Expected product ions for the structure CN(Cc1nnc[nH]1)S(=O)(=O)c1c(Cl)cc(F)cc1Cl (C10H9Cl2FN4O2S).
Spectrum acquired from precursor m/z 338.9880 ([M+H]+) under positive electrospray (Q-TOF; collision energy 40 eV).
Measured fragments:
82.041 78
83.048 100
111.067 11 <C4H7N4+>
150.952 3
162.952 13 <C6H2Cl2F+>
175.029 4 <C4H7N4O2S+>
178.947 31
190.958 7
209.016 5
226.914 30 <C6H2Cl2FO2S+>
